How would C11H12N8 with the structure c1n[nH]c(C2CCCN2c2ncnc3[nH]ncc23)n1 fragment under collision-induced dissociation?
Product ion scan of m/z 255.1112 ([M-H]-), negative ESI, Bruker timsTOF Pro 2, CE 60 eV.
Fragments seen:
134.0482 Th, 6 <C5H4N5->; 132.0296 Th, 7 <C5H2N5->; 120.0581 Th, 6; 119.0356 Th, 19 <C5H3N4->; 108.0557 Th, 100 <C5H6N3->; 107.0358 Th, 78 <C4H3N4->; 106.0417 Th, 6 <C5H4N3->; 92.0248 Th, 38 <C4H2N3->; 90.0087 Th, 9 <C4N3->; 81.0331 Th, 11 <C3H3N3->
